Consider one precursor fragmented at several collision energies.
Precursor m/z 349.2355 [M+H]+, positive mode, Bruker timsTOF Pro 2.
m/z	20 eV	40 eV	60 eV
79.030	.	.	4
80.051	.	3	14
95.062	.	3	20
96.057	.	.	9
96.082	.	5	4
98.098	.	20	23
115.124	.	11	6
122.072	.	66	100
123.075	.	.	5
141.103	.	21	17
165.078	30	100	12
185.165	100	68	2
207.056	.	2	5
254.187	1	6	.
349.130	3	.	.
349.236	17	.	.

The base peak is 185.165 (C10H21N2O+) when the collision energy is low and 122.072 (C6H8N3+) when it is high.
{"formula": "C17H28N6O2", "smiles": "CC(C)C(=O)NCC1CCCN(C(=O)NCCNc2ncccn2)C1"}
